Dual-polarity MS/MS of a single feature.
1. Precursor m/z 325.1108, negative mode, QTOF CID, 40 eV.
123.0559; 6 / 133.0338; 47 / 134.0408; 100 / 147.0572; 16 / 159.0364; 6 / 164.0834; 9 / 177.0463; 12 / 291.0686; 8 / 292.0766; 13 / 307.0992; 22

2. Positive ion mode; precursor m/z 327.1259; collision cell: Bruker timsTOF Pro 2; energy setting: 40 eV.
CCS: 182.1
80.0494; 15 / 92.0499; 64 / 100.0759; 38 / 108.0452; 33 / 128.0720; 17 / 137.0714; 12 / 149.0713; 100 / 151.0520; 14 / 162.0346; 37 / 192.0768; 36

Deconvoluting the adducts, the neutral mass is 326.1181 from 325.1108 as [M-H]-, 326.1186 from 327.1259 as [M+H]+.
1. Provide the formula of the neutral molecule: C17H15FN4O2
2. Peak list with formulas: from the [M-H]- precursor, 307.0992 C17H12FN4O-, 292.0766 C16H9FN4O-, 164.0834 C8H10N3O-, 134.0408 C8H5FN-, 133.0338 C8H4FN-
3. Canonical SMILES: Cn1cnc2c(c1=O)CCN(C(=O)c1cc3cc(F)ccc3[nH]1)C2
